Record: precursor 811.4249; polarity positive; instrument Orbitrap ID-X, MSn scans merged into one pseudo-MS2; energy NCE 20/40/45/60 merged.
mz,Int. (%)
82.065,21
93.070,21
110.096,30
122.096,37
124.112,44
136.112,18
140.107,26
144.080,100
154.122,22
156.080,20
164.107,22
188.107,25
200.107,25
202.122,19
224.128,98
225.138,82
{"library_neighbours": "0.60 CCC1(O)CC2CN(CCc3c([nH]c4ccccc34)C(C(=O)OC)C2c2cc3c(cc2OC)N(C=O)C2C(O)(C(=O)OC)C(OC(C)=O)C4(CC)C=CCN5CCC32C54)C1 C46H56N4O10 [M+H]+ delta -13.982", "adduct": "[M+H]+", "formula": "C46H58N4O9", "precursor_ion": "C46H59N4O9+", "class": "Alkaloids and derivatives > Vinca alkaloids", "groups": "ester, alcohol, methoxy, tertiary amine, aniline nitrogen, benzene ring, indole", "smiles": "CCC1(O)CC2CN(CCc3c([nH]c4ccccc34)C(C(=O)OC)(c3cc4c(cc3OC)N(C)C3C(O)(C(=O)OC)C(OC(C)=O)C5(CC)C=CCN6CCC43C65)C2)C1", "name": "vinblastine"}
